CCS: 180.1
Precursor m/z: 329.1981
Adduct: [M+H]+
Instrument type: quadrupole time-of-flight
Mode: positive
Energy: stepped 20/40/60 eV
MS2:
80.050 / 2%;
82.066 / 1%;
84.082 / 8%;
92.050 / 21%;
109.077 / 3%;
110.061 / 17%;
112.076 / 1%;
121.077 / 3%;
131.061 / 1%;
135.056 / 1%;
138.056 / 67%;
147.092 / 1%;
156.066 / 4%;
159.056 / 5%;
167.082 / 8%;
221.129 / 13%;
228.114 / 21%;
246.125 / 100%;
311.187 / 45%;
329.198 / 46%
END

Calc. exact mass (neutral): 328.1899
What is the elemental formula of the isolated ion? C18H25N4O2+
Fragment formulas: 311.187 C18H23N4O+; 246.125 C13H16N3O2+; 138.056 C7H8NO2+
Label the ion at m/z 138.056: C7H8NO2+
Neutral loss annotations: H2O (water) to 311.187
Which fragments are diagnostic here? 84.082 = tetrahydropyridinium (piperidine type)
Elemental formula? C18H24N4O2
From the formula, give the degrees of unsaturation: 9
Which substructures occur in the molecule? amide, secondary amine, pyridine, piperidine
Structure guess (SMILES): CCCc1nc(C(=O)N(Cc2ccccn2)C2CCNCC2)co1
